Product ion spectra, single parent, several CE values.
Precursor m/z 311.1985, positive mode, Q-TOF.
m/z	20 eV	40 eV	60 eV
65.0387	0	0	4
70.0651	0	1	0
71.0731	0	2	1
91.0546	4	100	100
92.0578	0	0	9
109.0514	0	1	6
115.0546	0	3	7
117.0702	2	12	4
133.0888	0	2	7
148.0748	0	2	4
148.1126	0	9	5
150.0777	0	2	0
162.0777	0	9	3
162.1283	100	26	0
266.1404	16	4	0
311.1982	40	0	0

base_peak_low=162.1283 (C11H16N+); base_peak_high=91.0546 (C7H7+)
Q: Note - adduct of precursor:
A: [M+H]+
Q: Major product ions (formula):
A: 266.1404 C15H16N5+; 162.1283 C11H16N+; 117.0702 C9H9+; 91.0546 C7H7+
Q: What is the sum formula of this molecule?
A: C17H22N6
Q: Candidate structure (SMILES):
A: Cc1cc(NCC(Cc2ccccc2)N(C)C)n2ncnc2n1
